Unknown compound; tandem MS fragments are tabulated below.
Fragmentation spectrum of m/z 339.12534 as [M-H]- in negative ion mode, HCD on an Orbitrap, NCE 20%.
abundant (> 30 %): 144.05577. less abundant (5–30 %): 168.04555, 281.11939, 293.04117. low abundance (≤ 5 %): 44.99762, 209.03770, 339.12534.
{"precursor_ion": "C18H16FN4O2-", "formula": "C18H17FN4O2", "groups": "amide, benzene ring, pyridine, pyrazole, aryl fluoride", "smiles": "N(CCn1cc(-c2ccncc2)cn1)C(=O)COc1ccc(F)cc1"}
